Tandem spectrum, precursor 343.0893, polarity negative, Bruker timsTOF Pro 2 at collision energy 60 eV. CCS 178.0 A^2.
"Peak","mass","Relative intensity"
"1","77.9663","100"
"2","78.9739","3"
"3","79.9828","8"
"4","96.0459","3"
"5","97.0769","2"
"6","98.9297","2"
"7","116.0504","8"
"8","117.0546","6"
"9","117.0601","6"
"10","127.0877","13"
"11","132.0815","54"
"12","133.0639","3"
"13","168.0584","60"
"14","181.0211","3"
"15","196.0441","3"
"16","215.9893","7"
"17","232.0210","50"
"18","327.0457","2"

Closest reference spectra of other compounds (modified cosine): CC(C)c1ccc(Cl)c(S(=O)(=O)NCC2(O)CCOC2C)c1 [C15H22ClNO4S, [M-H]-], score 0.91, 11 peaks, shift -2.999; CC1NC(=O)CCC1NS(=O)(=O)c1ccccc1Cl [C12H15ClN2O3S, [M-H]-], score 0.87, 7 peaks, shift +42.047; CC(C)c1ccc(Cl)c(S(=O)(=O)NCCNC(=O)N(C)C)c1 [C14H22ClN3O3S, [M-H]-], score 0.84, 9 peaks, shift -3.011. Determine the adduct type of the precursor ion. [M-H]-. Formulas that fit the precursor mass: C15H21ClN2O3S (+1.3 ppm), C13H17F5N2OS (-4.6 ppm), C13H18ClFN6S (-5.9 ppm), C12H17ClN6O4 (-9.9 ppm); 95 CHNOPSFCl formulas within 10 ppm. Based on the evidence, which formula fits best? C15H21ClN2O3S. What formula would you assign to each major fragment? 232.0210 C9H11ClNO2S-; 215.9893 C8H7ClNO2S-; 127.0877 C6H11N2O-; 79.9828 H2NO2S-; 77.9663 NO2S-. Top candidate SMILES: CC(C)c1ccc(Cl)c(S(=O)(=O)NC2CCCCNC2=O)c1.
